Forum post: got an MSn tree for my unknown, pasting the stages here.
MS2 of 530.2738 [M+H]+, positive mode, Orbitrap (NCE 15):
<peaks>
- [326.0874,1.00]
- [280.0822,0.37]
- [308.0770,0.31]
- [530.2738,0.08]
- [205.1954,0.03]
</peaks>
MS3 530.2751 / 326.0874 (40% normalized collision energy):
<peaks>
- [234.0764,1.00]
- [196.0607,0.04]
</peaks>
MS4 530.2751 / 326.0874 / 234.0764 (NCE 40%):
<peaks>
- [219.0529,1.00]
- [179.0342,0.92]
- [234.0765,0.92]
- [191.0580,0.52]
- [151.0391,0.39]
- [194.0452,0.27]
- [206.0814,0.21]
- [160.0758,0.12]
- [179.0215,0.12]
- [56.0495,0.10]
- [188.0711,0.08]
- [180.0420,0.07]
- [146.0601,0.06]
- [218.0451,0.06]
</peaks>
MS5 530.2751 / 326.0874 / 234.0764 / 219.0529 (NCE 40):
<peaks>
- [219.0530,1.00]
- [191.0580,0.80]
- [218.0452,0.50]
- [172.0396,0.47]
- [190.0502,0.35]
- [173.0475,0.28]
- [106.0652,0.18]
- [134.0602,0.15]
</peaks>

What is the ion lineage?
C29H40NO8+, minus C15H24 gives C14H16NO8+, minus C2H4O4 gives C12H12NO4+, minus CH3 gives C11H9NO4+
- What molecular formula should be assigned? C29H39NO8
- Any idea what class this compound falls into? Amino acids, peptides, and analogues
- Please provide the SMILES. COc1cc2c(c(O)c1OCC=C(C)CCC=C(C)CCC=C(C)C)CN(C(CCC(=O)O)C(=O)O)C2=O
